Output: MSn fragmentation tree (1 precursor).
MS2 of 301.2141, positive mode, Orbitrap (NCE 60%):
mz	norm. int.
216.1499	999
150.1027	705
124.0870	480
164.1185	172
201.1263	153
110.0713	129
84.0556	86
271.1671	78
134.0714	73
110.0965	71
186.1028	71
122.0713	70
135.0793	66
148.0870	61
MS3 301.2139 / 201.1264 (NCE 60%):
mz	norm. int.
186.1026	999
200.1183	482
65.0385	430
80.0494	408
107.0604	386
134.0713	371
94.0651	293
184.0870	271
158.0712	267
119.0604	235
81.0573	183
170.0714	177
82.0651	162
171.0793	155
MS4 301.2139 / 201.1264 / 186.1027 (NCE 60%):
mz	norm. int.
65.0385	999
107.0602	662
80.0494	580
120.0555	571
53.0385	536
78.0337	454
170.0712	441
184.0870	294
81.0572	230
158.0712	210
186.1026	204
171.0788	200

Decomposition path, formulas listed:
C16H25N6+, minus C4H10N3 gives C12H15N3+, minus CH3 gives C11H12N3+
Q: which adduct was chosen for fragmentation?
[M+H]+
Predicted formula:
C16H24N6
Annotation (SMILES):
c1(C(C)(C)C)ccnc(N2CCC(c3nncn3C)CC2)n1
